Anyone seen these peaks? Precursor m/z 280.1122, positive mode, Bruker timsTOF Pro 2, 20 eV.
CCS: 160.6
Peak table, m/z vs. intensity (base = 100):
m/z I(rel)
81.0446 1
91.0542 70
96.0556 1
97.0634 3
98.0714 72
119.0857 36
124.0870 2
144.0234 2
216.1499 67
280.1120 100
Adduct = [M+H]+
Neutral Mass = 279.1041
Precursor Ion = C13H18N3O2S+
Fragments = 119.0857 C9H11+; 98.0714 C4H8N3+; 91.0542 C7H7+
Diagnostic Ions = 91.0542 = benzyl/tropylium
Formula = C13H17N3O2S
Rdbe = 7
Groups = sulfonamide; benzene ring; pyrazole
Smiles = CC(CS(=O)(=O)Nc1ccnn1C)c1ccccc1
